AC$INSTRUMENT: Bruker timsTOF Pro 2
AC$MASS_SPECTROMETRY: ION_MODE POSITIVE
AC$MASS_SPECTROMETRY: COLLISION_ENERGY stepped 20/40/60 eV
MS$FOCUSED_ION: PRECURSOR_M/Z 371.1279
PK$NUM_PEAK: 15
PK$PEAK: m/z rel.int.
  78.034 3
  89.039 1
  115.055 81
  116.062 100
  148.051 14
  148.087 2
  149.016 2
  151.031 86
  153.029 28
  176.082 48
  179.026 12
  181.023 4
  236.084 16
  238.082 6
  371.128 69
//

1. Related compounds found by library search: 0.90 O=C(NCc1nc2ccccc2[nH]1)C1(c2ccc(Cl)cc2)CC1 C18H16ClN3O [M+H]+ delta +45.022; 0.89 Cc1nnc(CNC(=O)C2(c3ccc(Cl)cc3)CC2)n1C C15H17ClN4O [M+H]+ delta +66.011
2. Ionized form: [M+H]+
3. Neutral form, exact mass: 370.1197
4. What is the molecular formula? C19H19ClN4O2
5. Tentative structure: C(CCn1nc2ccccn2c1=O)NC(=O)C1(c2cccc(Cl)c2)CC1
